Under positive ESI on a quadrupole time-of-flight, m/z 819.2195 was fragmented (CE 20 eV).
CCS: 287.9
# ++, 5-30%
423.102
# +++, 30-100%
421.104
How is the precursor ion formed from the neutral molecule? [2M+Na]+. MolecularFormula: C20H19ClN4O3.
